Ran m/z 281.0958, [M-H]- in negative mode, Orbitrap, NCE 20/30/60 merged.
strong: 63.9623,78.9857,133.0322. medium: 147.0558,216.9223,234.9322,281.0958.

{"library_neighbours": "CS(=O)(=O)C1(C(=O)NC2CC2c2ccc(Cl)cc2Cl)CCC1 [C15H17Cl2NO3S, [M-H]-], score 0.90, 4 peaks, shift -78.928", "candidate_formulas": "C16H14F4 (-0.3 ppm), C14H11FN6 (+0.5 ppm), C13H18N2O3S (-2.6 ppm), C14H19O4P (+3.5 ppm), C13H15F5O (-4.4 ppm); 15 CHNOPSFCl formulas within 5 ppm", "formula": "C13H18N2O3S", "fragments": "147.0558 C8H7N2O-; 133.0322 C5H9O2S-; 78.9857 CH3O2S-; 63.9623 O2S-", "smiles": "CC(NC(=O)C1(S(C)(=O)=O)CCC1)c1cccnc1"}
